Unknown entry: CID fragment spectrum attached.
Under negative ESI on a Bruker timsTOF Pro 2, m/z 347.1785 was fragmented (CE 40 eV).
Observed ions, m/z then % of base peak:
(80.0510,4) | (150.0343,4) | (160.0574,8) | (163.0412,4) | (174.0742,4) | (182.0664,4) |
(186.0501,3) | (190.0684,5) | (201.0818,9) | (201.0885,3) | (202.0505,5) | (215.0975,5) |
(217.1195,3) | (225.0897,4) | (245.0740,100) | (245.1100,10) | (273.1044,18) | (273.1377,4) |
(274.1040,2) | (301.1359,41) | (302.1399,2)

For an [M-H]- ion, the uncharged species has mass 347.1785 + 1.0073 = 348.1858 Da.
Note: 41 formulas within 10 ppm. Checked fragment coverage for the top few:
C12H25FN8OS +0.5 ppm, 88%
C19H25FN2O3 +2.5 ppm, 91%
C11H24N8O5 -3.4 ppm, 90%
C15H24N8S +3.8 ppm, 88%
Going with C19H25FN2O3 here - most fragments fit it, +2.5 ppm off, RDBE 8.
Product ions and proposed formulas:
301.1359 C17H18FN2O2-, loss of ethanol (C2H6O)
273.1044 C15H14FN2O2-, loss of C4H10O
245.1100 C14H14FN2O-, loss of C5H10O2
215.0975 C13H12FN2-, loss of C6H12O3
202.0505 C11H8NO3-, loss of C8H16FN
190.0684 C11H9FNO-, loss of C8H15NO2
174.0742 C11H9FN-, loss of C8H15NO3
160.0574 C10H7FN-, loss of C9H17NO3
80.0510 C5H6N-, loss of C14H18FNO3
Assigned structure CCOC(=O)c1ccc(F)c(C)c1NC(=O)C1CCN(C2CC2)CC1; molecular formula C19H25FN2O3.
